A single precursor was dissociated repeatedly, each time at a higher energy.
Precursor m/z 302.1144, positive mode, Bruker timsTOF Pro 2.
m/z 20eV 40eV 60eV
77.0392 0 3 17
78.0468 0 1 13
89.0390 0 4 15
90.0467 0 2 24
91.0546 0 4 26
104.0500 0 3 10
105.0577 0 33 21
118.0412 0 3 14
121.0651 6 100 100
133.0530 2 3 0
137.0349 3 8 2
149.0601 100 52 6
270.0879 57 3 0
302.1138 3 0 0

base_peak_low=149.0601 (C9H9O2+); base_peak_high=121.0651 (C8H9O+)
ADDUCT: [M+H]+
FRAGMENTS: 270.0879 C14H12N3O3+, 149.0601 C9H9O2+, 121.0651 C8H9O+, 118.0412 C6H4N3+, 105.0577 C7H7N+, 91.0546 C7H7+, 90.0467 C7H6+, 89.0390 C7H5+
FORMULA: C15H15N3O4
SMILES: COC(=O)c1ccc(CNC(=O)c2ccc(=O)n(C)n2)cc1
NAME: methyl 4-{[(1-methyl-6-oxo-1,6-dihydropyridazin-3-yl)formamido]methyl}benzoate
